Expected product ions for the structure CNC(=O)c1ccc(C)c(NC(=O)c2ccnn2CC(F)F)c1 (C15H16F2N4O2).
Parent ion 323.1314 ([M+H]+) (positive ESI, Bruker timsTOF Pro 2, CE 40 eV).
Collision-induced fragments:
S (30-100%): 159.0374 [C6H5F2N2O+]; 292.0897 [C14H12F2N3O2+]; 139.0311; 264.0946 [C13H12F2N3O+] | M (5-30%): 244.0884 [C13H11FN3O+]; 134.0611; 133.0577 [C5H7F2N2+]
